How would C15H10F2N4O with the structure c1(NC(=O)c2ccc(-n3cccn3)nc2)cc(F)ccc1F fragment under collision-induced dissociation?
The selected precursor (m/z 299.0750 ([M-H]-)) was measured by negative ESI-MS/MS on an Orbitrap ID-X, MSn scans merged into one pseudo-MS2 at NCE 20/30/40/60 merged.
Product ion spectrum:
67.0296 14 C3H3N2-
88.0192 2 C6H2N-
89.0031 7 C6HO-
109.0093 7
115.0302 6
136.0203 17 C7H3FNO-
142.0410 28 C8H4N3-
160.0204 4
201.0468 10
211.0308 3 C12H4FN2O-
225.0466 6
228.0577 17
251.0625 3
252.0576 100
259.0615 3 C15H7N4O-
279.0684 57 C15H8FN4O-
299.0739 34 C15H9F2N4O-
